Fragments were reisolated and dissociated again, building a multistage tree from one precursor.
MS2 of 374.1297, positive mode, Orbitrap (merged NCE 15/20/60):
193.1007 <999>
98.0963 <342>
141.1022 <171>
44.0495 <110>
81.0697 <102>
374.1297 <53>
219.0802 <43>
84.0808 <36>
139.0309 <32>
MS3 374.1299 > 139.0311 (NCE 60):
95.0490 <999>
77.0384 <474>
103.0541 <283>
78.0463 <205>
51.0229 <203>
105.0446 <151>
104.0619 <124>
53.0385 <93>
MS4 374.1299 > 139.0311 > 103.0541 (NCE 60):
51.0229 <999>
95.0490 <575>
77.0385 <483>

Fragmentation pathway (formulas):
C16H25ClN3O3S+ -(C8H17N3O3S)-> C8H8Cl+ -(ClH)-> C8H7+
- Precursor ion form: [M+H]+
- What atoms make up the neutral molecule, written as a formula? C16H24ClN3O3S
- What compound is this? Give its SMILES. Clc1ccc(CCNC(=O)N2CCCCC2CNS(C)(=O)=O)cc1
